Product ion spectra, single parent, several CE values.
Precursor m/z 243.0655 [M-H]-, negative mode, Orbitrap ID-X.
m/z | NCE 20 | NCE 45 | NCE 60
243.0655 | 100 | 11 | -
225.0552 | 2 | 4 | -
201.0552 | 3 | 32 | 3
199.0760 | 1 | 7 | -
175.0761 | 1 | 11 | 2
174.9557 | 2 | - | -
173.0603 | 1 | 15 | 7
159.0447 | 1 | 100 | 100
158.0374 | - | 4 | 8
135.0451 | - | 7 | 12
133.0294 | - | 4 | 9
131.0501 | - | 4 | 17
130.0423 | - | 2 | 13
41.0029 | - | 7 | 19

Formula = C14H12O4
Class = Stilbenes
Np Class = Shikimates and Phenylpropanoids > Stilbenoids
Smiles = Oc1cc(O)cc(C=Cc2ccc(O)c(O)c2)c1
Name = piceatannol
